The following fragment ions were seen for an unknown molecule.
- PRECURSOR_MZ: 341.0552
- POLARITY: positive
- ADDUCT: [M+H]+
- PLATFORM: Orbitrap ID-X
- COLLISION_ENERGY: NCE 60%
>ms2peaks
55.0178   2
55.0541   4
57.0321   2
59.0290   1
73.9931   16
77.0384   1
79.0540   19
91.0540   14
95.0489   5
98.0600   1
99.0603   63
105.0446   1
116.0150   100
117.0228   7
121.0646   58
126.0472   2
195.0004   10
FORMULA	C10H14F2N4O3S2
GROUPS	amide, aniline nitrogen, sulfonamide
SMILES	CS(=O)(=O)Nc1nnc(NC(=O)C2CCCC(F)(F)C2)s1
NAME	3,3-difluoro-N-(5-methanesulfonamido-1,3,4-thiadiazol-2-yl)cyclohexane-1-carboxamide
